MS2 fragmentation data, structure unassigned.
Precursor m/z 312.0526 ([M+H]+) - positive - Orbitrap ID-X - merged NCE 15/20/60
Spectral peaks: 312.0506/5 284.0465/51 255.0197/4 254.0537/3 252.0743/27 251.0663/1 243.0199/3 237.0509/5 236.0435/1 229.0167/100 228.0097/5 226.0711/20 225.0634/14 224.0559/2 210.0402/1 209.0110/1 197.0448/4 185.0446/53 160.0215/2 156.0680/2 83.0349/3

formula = C12H8F3N5S
smiles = Cn1nnnc1Sc1ccnc2cc(C(F)(F)F)ccc12
name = 1-methyl-1H-tetraazol-5-yl 7-(trifluoromethyl)-4-quinolinyl sulfide
